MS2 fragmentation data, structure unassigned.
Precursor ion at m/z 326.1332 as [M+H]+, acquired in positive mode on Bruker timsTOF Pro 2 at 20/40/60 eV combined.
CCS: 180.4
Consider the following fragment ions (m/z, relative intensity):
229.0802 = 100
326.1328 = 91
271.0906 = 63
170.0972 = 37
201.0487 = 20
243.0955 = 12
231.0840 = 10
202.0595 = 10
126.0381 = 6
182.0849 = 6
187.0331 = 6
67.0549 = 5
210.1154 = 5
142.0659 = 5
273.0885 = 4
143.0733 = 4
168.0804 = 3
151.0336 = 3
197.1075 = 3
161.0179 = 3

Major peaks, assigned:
271.0906 C15H15N2OS+; 229.0802 C13H13N2S+; 201.0487 C11H9N2S+
What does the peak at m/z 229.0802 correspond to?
C13H13N2S+
Neutral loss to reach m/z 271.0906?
C3H5N
Composition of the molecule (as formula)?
C18H19N3OS
Write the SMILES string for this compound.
C#CCNC(=O)CSc1nc2c(n1-c1ccccc1)CCCC2
